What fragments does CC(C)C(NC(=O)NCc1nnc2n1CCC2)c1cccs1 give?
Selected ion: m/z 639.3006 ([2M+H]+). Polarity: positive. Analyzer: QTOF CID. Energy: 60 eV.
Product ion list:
97.0105 [15](C5H5S+) 110.0716 [7](C5H8N3+) 111.0273 [3] 122.0716 [30](C6H8N3+) 139.0582 [69](C8H11S+) 139.0984 [100](C6H11N4+) 165.0778 [42](C7H9N4O+) 182.1044 [46](C7H12N5O+) 320.1541 [7](C15H22N5OS+)
CCS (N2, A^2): 243.7
